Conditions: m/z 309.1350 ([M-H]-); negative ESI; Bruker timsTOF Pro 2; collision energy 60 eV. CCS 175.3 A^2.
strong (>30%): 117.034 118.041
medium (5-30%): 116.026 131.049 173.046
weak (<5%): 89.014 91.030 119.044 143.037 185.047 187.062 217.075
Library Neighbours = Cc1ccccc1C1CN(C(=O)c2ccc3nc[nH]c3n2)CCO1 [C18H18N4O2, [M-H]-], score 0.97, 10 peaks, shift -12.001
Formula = C17H18N4O2
Smiles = O=C(c1ccc2nc[nH]c2n1)N(CCO)CCc1ccccc1
